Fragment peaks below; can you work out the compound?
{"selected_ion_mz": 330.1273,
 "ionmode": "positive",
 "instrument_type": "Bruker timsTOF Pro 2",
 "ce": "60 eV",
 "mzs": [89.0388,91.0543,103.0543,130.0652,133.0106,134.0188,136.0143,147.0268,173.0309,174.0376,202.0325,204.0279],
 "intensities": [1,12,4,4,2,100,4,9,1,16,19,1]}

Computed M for [M+H]+: 330.1273 - 1.0073 = 329.1200
Mass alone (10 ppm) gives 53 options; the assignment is C17H19N3O2S, error +0.7 ppm, RDBE 10.
Peak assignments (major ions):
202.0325 C11H8NOS+, loss of C6H12N2O
174.0376 C10H8NS+, loss of C7H12N2O2
Output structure CN(C)C(=O)C1(NC(=O)Cc2nc(-c3ccccc3)cs2)CC1, formula C17H19N3O2S.
